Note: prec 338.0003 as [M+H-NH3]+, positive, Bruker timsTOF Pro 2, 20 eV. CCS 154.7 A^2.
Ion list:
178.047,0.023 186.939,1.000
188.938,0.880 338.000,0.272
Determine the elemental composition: C12H14BrF3N2O2
Report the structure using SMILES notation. Cc1cc(Br)oc1C(=O)N1CC(N)CCC1C(F)(F)F
